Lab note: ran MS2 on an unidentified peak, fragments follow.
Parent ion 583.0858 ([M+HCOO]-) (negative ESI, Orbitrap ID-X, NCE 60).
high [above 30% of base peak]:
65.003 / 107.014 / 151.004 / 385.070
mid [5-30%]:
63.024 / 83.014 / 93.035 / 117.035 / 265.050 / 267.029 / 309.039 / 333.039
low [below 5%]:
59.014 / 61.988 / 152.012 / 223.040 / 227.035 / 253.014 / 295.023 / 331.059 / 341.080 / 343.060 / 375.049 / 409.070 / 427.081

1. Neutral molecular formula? C30H18O10
2. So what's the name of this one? 3,8'-Biapigenin
3. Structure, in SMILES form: c1(-c2cc(=O)c3c(O)cc(O)c(-c4c(-c5ccc(O)cc5)oc5cc(O)cc(O)c5c4=O)c3o2)ccc(O)cc1
